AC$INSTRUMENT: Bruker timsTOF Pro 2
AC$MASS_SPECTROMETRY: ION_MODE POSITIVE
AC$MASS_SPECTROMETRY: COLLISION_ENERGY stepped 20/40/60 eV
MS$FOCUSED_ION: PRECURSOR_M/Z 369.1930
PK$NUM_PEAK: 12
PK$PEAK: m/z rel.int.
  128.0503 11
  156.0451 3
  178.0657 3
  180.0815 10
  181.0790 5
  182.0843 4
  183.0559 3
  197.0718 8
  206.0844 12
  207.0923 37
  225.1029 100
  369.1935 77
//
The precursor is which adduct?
[M+H]+
Composition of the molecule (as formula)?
C20H24N4O3
Major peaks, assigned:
225.1029 C14H13N2O+, 207.0923 C14H11N2+, 206.0844 C14H10N2+, 197.0718 C12H9N2O+, 182.0843 C12H10N2+, 180.0815 C13H10N+, 178.0657 C13H8N+, 128.0503 C9H6N+
Which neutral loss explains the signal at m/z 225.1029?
C6H12N2O2
Tentative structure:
O=C(NCCCN1CCOC1=O)c1cc2ccccc2nc1N1CCCC1
